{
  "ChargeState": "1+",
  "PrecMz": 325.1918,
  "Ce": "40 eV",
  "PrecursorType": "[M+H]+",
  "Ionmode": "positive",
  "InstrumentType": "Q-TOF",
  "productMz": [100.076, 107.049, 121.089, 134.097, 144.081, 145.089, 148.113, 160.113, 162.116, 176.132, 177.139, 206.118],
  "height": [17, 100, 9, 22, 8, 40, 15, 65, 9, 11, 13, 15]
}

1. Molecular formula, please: C20H24N2O2
2. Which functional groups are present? amide, phenol, aniline nitrogen, benzene ring
3. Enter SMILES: CC1CN(C)c2ccccc2CN1C(=O)CCc1ccc(O)cc1
